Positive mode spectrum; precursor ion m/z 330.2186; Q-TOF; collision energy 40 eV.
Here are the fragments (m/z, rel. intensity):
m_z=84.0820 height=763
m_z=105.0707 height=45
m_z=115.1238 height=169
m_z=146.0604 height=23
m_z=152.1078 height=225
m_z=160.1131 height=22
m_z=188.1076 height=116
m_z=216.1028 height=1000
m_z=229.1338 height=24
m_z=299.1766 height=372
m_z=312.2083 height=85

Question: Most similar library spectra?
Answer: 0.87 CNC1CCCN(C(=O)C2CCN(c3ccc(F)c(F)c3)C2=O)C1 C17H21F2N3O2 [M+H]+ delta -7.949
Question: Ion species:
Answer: [M+H]+
Question: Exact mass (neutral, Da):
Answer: 329.2103
Question: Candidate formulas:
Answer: C17H32NO3P (-2.0 ppm), C10H29FN7O2P (+2.7 ppm), C19H27N3O2 (+3.0 ppm); 19 CHNOPSFCl formulas within 10 ppm
Question: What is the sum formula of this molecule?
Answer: C19H27N3O2
Question: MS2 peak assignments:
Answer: 312.2083 C19H26N3O+, 299.1766 C18H23N2O2+, 216.1028 C13H14NO2+, 188.1076 C12H14NO+, 152.1078 C9H14NO+, 115.1238 C6H15N2+, 105.0707 C8H9+, 84.0820 C5H10N+
Question: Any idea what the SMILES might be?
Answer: CNCC1CCCN1C(=O)C1CCN(c2ccc(C)c(C)c2)C1=O
